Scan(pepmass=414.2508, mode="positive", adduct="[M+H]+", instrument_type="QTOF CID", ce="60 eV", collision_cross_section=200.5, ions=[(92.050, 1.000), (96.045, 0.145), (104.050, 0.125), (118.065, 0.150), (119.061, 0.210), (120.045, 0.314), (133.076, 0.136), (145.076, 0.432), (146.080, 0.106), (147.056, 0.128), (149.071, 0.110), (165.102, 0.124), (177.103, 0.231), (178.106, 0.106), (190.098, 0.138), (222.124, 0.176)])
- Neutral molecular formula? C22H31N5O3
- Sum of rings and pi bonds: 10
- functional_groups: amide; lactam; methoxy; pyridine; pyrazole
- Proposed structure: COCCn1cc(C2C(CNC(=O)c3cccc(C)n3)CC(=O)N2C(C)(C)C)cn1
